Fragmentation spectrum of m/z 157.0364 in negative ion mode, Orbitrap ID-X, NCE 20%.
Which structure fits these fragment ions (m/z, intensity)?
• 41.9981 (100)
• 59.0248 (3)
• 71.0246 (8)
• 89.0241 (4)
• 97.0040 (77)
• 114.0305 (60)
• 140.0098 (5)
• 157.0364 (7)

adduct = [M-H]-
formula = C4H6N4O3
np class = Alkaloids; Pseudoalkaloids; Purine alkaloids
name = allantoin
smiles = NC(=O)NC1NC(=O)NC1=O
reported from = Aristolochia mollissima, Aristolochia kaempferi and others
